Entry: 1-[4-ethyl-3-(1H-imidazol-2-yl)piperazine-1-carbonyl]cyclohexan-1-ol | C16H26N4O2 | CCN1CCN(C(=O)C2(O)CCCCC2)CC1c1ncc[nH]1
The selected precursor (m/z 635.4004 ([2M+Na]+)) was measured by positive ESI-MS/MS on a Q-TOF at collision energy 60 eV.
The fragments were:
m/e | rel. int. | annotation
113.1079 | 5 | C6H13N2+
203.1270 | 100 | C9H16N4Na+
221.1653 | 6 | C13H21N2O+
239.1774 | 17 | 
Collision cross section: 252.2
